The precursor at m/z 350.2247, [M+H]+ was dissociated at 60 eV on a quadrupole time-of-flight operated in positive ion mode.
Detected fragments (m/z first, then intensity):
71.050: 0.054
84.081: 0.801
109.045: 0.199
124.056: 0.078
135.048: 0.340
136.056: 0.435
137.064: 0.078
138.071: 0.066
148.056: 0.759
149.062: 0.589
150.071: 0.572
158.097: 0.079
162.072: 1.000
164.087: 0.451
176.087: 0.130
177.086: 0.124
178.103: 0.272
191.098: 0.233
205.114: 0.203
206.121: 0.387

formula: C19H28FN3O2
smiles: C1CN(CC)CCN1c1ccc(F)cc1C(C)NC(=O)C1CCCO1
name: N-{1-[2-(4-ethylpiperazin-1-yl)-5-fluorophenyl]ethyl}oxolane-2-carboxamide
